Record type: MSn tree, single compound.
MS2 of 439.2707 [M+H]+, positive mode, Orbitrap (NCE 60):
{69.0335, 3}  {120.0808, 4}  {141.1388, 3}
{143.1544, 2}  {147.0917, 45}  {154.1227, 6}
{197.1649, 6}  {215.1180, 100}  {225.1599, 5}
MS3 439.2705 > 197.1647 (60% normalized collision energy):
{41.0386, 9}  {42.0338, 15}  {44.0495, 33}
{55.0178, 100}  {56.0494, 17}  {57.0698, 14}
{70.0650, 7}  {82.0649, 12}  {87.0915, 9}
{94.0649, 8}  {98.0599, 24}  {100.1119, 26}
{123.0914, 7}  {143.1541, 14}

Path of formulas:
C25H35N4O3+ -(C14H14N2O2)-> C11H21N2O+
Question: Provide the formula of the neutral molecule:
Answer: C25H34N4O3
Question: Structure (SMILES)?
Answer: CCCCN1CCN(C(=O)C2CC(=O)N(c3ccc4c(c3)CCN4C(=O)C3CC3)C2)CC1
Question: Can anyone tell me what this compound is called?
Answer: 4-(4-BUTYLPIPERAZINE-1-CARBONYL)-1-(1-CYCLOPROPANECARBONYL-2,3-DIHYDRO-1H-INDOL-5-YL)PYRROLIDIN-2-ONE
